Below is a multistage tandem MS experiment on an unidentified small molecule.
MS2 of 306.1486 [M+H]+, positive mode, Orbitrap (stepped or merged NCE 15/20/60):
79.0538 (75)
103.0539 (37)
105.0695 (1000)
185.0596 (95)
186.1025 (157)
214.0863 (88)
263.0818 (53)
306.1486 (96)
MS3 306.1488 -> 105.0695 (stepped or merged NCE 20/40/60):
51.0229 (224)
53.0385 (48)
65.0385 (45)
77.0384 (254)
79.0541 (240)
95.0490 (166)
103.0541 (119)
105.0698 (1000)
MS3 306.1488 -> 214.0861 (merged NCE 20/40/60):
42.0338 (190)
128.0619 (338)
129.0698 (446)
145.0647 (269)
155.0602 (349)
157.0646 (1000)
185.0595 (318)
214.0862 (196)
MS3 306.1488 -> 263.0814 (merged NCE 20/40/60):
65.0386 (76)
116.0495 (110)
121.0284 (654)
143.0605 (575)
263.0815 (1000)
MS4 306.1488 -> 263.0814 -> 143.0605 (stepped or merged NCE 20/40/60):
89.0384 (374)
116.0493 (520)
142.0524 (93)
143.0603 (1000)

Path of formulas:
C20H20NO2+ -(C12H11NO2)-> C8H9+
C20H20NO2+ -(C7H8)-> C13H12NO2+
1. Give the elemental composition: C20H19NO2
2. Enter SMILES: Cc1ccc(CNC(=O)COc2cccc3ccccc23)cc1
